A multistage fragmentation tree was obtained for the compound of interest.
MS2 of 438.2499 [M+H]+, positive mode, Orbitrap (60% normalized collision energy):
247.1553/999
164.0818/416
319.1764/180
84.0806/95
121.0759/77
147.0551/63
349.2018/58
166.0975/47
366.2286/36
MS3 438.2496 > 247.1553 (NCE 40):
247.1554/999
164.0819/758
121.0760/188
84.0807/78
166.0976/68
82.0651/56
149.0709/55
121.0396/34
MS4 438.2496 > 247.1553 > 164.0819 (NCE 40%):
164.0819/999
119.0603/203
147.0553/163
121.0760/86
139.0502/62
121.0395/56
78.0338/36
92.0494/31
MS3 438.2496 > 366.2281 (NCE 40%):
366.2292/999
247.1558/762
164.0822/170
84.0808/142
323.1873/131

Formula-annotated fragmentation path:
C24H32N5O3+ -(C11H13NO2)-> C13H19N4O+ -(C5H9N)-> C8H10N3O+
C24H32N5O3+ -(C3H4O2)-> C21H28N5O+
- What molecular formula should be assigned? C24H31N5O3
- 2D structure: CCOC(=O)N1CCC(NC(=O)c2ccnc(N3CCNC(c4ccccc4)C3)c2)CC1
- Name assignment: ETHYL 4-[2-(3-PHENYLPIPERAZIN-1-YL)PYRIDINE-4-AMIDO]PIPERIDINE-1-CARBOXYLATE
